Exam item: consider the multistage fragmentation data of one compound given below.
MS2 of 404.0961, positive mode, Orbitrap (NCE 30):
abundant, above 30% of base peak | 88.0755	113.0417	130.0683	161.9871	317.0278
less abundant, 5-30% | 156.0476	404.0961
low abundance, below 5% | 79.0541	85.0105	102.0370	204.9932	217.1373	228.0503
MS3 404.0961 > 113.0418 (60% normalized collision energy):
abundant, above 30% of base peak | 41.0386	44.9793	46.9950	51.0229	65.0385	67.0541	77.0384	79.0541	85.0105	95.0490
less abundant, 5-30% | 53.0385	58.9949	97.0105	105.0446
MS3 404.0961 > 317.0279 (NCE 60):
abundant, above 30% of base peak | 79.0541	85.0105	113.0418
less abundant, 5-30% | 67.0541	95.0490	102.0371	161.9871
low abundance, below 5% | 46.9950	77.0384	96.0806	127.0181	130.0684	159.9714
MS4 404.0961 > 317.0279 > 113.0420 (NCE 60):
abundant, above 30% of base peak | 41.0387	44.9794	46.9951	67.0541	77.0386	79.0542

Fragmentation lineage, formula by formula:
C17H24Cl2N3O2S+ -(C11H15Cl2N3O2)-> C6H9S+
C17H24Cl2N3O2S+ -(C4H9NO)-> C13H15Cl2N2OS+ -(C7H6Cl2N2O)-> C6H9S+
Adduct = [M+H]+
Formula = C17H23Cl2N3O2S
Smiles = O=C(NCC1(N2CCOCC2)CCSCC1)Nc1ccc(Cl)c(Cl)c1
